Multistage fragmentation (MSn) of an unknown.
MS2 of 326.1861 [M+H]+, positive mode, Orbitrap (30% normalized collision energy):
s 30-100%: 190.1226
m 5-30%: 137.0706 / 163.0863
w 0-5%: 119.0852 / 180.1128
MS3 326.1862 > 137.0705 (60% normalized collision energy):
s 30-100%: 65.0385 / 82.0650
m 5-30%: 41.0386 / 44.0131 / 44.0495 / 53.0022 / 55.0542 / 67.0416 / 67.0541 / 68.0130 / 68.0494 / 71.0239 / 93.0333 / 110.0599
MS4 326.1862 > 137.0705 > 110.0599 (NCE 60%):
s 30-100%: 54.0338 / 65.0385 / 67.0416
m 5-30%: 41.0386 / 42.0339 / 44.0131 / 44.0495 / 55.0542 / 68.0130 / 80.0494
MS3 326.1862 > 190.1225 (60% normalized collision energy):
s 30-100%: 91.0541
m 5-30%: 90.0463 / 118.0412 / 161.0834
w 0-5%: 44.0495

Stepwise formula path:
C19H24N3O2+ -(C12H15NO)-> C7H9N2O+ -(CHN)-> C6H8NO+
C19H24N3O2+ -(C7H8N2O)-> C12H16NO+
1. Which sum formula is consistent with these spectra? C19H23N3O2
2. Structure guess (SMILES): CCC(C(=O)NCCn1cnc(C2CC2)cc1=O)c1ccccc1
